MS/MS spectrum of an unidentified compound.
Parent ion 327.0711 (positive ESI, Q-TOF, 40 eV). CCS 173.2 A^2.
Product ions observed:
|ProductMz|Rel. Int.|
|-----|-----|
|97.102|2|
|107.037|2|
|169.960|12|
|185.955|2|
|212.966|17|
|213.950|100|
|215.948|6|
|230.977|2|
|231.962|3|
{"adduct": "[M+H]+", "formula": "C14H19BrN2O2", "groups": "amide; pyridine; aryl bromide", "smiles": "c1(C(=O)NC2CCC(C)CC2)cn(C)cc(Br)c1=O"}
